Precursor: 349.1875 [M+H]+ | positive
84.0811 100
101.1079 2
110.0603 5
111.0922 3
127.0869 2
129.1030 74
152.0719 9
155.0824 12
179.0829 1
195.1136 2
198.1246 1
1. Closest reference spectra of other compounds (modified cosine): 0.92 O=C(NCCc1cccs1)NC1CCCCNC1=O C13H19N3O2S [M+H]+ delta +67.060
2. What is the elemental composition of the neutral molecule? C17H24N4O4
3. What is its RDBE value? 8
4. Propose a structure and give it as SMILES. CC(=O)Nc1cccc(OCCNC(=O)NC2CCCCNC2=O)c1
5. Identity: N-[3-(2-{[(2-oxoazepan-3-yl)carbamoyl]amino}ethoxy)phenyl]acetamide
6. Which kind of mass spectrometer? Bruker timsTOF Pro 2
7. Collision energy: 40 eV
8. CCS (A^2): 178.8
